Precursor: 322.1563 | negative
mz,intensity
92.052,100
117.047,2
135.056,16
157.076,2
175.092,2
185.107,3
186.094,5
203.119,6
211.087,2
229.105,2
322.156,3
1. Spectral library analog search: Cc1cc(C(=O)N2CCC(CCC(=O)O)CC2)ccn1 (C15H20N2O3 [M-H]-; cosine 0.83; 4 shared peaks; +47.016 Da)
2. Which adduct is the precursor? [M-H]-
3. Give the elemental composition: C19H21N3O2
4. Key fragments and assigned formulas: 203.119 C12H15N2O-, 186.094 C12H12NO-, 135.056 C7H7N2O-, 92.052 C6H6N-
5. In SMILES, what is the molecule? Cc1cccc(C(=O)N2CCC(C(=O)Nc3ccccc3)CC2)n1
6. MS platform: Bruker timsTOF Pro 2
7. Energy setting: 40 eV
8. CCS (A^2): 188.7
